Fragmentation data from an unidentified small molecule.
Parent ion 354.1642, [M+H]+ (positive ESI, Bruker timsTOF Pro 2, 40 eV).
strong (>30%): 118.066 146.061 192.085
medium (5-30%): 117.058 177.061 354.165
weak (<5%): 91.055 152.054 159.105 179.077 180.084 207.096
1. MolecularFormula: C20H23N3OS
2. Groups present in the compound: amide; pyridine; piperidine; thiazole
3. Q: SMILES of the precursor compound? N1(C(=O)c2cncc(C3CC3)c2)CCCC(c2nc3c(s2)CCC3)C1
